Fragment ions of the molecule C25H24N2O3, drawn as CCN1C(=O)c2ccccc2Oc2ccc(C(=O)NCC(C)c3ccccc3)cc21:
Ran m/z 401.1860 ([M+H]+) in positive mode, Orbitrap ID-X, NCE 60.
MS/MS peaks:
91.054 1.00 [C7H7+]
266.081 0.28 [C16H12NO3+]
210.091 0.18 [C14H12NO+]
238.086 0.12 [C15H12NO2+]
210.055 0.11 [C13H8NO2+]
238.050 0.08 [C14H8NO3+]
195.068 0.06 [C13H9NO+]
240.102 0.06 [C15H14NO2+]
212.070 0.05 [C13H10NO2+]
182.060 0.05 [C12H8NO+]
222.091 0.04 [C15H12NO+]
182.096 0.02 [C13H12N+]
212.107 0.02 [C14H14NO+]
